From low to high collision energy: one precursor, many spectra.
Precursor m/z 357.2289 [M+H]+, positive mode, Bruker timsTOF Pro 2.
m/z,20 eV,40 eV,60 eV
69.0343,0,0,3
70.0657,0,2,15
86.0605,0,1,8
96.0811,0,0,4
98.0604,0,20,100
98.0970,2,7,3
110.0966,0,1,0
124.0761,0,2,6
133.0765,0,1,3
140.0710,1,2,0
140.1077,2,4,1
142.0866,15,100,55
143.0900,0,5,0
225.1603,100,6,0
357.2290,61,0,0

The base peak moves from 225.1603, C12H21N2O2+, at the lowest energy to 98.0604, C5H8NO+, at the highest.
1. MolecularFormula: C20H28N4O2
2. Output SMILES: Cc1nc2ccccc2n1C1CCN(CC(O)CN2CCCC2=O)CC1
